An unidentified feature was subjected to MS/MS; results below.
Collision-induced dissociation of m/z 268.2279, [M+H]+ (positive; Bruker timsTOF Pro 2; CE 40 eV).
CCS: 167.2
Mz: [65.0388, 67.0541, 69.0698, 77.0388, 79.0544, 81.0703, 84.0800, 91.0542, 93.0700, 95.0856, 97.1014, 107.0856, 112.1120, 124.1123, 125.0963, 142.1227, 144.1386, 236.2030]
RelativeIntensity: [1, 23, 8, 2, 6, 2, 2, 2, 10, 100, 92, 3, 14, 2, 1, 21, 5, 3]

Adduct [M+H]+ -> M = 268.2279 - 1.0073 = 267.2206 Da
2 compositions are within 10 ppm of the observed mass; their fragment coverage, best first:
C16H29NO2 +3.0 ppm, 98%
C9H26FN7O +8.7 ppm, 2%
The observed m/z 236.2030 matches C15H26NO+, which is contained in C16H29NO2 and absent from C9H26FN7O.
Best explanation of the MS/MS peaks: C16H29NO2 (+3.0 ppm, RDBE 3).
Explaining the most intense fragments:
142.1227 C8H16NO+, loss of C8H14O
112.1120 C7H14N+, loss of C9H16O2
97.1014 C7H13+, loss of C9H17NO2
95.0856 C7H11+, loss of C9H19NO2
93.0700 C7H9+, loss of C9H21NO2
69.0698 C5H9+, loss of C11H21NO2
67.0541 C5H7+, loss of C11H23NO2
Here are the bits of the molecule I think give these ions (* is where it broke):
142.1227 *NCC1(CCOC)CCC1
112.1120 *CCC1(CN*)CCC1
97.1014 *C1CCCCCC1
95.0856 *C1CCCCCC1
Candidate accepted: COCCC1(CNC(=O)C2CCCCCC2)CCC1, C16H29NO2.
